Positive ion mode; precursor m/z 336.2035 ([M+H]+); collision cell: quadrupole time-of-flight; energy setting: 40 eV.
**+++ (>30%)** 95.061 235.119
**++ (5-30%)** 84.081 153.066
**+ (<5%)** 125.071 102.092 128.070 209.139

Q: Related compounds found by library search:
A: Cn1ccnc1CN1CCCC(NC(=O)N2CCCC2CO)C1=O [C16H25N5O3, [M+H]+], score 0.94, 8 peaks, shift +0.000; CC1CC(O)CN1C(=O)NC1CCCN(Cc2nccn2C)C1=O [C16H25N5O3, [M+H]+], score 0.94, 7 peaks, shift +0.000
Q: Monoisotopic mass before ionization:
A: 335.1957
Q: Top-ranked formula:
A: C16H25N5O3
Q: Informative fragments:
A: 84.081 = tetrahydropyridinium (piperidine type)
Q: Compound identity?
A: 3-hydroxy-N-{1-[(1-methyl-1H-imidazol-2-yl)methyl]-2-oxopiperidin-3-yl}piperidine-1-carboxamide
Q: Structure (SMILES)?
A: Cn1ccnc1CN1CCCC(NC(=O)N2CCCC(O)C2)C1=O
